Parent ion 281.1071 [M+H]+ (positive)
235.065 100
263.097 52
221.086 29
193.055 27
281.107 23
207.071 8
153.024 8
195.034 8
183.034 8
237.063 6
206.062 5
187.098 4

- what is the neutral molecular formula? C12H16N4O2S
- Propose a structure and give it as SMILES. CC1(O)CCCN(c2ncnc3c2NC(=O)CS3)C1
- Instrument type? Bruker timsTOF Pro 2
- Collision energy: 40 eV
- Collision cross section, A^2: 159.4
